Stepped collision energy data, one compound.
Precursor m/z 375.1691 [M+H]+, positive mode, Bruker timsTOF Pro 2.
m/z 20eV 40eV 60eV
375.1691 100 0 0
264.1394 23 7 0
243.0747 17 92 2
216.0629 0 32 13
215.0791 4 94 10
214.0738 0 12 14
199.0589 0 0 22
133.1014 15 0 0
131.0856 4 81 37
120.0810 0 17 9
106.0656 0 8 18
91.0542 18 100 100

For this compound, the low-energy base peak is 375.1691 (C21H22F3N2O+) and the high-energy base peak is 91.0542 (C7H7+).
Formula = C21H21F3N2O
Smiles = O=C(Nc1cccc2c1CN(CC(F)(F)F)C2)C(c1ccccc1)C1CC1
